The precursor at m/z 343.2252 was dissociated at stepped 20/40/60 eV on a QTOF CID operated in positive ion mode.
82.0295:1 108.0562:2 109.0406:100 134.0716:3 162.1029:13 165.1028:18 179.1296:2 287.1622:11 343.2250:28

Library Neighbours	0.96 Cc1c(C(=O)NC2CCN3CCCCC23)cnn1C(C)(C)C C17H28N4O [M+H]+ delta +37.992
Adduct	[M+H]+
Neutral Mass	342.2168
Formula	C18H26N6O
Precursor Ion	C18H27N6O+
Fragments	287.1622 C14H19N6O+; 165.1028 C9H13N2O+; 162.1029 C9H12N3+; 134.0716 C7H8N3+; 109.0406 C5H5N2O+
Neutral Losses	C4H8 (butene) to 287.1622
Smiles	Cc1c(C(=O)NC2CCCN(c3ncccn3)C2)cnn1C(C)(C)C
